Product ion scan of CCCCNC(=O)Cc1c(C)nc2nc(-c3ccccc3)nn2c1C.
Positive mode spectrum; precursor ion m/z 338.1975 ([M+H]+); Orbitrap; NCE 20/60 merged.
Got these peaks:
strong (>30%): 338.1973 [C19H24N5O+] 237.1135 [C14H13N4+]
medium (5-30%): 238.1213 265.1084 [C15H13N4O+] 94.0648 [C6H8N+]
weak (<5%): 224.1056
